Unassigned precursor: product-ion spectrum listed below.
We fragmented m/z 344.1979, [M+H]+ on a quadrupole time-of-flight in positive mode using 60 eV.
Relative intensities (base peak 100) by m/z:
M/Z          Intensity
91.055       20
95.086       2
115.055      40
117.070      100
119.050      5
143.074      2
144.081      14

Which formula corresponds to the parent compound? C19H25N3O3
Inferred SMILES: O1CCCCC1CCNC(=O)NCc1coc(-c2ccc(C)cc2)n1
